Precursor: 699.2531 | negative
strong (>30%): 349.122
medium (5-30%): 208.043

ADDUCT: [2M-H]-
FORMULA: C17H22N2O4S
PRECURSOR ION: C34H43N4O8S2-
SMILES: Cc1c(S(=O)(=O)N2CCCC(C)C2C(=O)O)c2ccccc2n1C
NAME: 1-[(1,2-dimethyl-1H-indol-3-yl)sulfonyl]-3-methylpiperidine-2-carboxylic acid
INSTRUMENT: Bruker timsTOF Pro 2
COLLISION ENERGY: 40 eV
CCS: 244.5
